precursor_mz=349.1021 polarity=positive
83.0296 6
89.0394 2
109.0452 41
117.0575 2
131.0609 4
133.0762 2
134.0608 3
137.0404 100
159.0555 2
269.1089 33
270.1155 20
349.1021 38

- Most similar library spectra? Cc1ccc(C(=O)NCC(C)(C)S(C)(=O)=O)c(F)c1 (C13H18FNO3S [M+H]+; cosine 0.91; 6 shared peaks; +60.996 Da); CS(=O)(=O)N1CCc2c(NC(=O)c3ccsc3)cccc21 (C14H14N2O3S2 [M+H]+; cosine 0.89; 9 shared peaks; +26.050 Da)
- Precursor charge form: [M+H]+
- Neutral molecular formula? C17H17FN2O3S
- Identified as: 4-fluoro-N-(1-methanesulfonyl-2,3-dihydro-1H-indol-4-yl)-3-methylbenzamide
- Write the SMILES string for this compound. S(C)(=O)(=O)N1CCc2c(NC(=O)c3ccc(F)c(C)c3)cccc21
- MS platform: Bruker timsTOF Pro 2
- CE: 20/40/60 eV combined
- CCS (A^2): 185.4
